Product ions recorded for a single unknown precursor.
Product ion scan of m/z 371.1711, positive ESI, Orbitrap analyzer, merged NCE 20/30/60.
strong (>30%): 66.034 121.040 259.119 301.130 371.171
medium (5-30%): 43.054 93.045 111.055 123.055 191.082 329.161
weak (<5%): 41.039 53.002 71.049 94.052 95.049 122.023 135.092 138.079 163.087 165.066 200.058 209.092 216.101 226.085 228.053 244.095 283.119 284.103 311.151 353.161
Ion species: [M+H]+
Monoisotopic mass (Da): 370.1641
Precursor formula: C19H23N4O4+
Which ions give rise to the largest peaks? 301.130 C15H17N4O3+, 121.040 C6H5N2O+, 66.034 C4H4N+
Formula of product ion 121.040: C6H5N2O+
The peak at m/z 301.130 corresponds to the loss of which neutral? C4H6O
Q: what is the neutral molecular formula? C19H22N4O4
Sum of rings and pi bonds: 11
Structural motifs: amide; methoxy; benzene ring; pyridine
Best-matching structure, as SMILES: COc1ccc(NC(C)=O)cc1NC(=O)c1ccnc(NC(=O)C(C)C)c1
